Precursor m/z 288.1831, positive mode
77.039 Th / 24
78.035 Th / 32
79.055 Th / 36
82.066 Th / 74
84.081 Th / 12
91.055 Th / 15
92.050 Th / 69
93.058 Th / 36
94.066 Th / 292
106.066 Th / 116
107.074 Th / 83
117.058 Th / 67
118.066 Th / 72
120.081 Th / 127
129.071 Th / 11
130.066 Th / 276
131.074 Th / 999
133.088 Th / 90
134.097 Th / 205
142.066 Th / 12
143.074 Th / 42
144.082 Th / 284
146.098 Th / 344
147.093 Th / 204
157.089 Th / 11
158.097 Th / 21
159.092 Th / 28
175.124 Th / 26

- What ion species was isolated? [M+H]+
- Mass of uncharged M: 287.1746
- Anyone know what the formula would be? C15H21N5O
- Fragment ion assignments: 146.098 C10H12N+; 131.074 C9H9N+; 94.066 C6H8N+
- Enter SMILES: Cc1cccc(C2CCCN2Cc2nc(N(C)C)no2)n1
- MS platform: Bruker timsTOF Pro 2
- Energy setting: 60 eV
